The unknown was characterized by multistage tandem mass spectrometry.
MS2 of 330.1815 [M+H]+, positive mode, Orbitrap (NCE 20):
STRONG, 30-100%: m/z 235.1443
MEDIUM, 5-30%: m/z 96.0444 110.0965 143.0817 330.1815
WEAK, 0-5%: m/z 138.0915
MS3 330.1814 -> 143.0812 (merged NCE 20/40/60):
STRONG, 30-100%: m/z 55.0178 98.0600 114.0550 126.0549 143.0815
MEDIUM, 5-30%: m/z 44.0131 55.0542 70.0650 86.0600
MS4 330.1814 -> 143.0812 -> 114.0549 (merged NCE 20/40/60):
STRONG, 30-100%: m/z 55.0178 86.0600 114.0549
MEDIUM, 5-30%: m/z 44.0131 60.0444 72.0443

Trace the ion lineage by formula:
C18H24N3O3+ -(C12H13NO)-> C6H11N2O2+ -(CH3N)-> C5H8NO2+
Which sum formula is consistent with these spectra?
C18H23N3O3
Output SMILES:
O=C1CCC(C(=O)N2C3CCC2CC(Oc2ccccn2)C3)CN1
